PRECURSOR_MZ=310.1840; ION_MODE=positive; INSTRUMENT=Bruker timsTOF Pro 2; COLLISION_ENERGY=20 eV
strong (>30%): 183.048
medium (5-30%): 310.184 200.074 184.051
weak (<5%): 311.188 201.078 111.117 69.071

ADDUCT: [M+H]+
FORMULA: C17H27NO2S
FRAGMENTS: 200.074 C9H14NO2S+; 183.048 C9H11O2S+; 111.117 C8H15+; 69.071 C5H9+
SMILES: CCCC(NCc1cccc(CS(C)(=O)=O)c1)C1CCC1
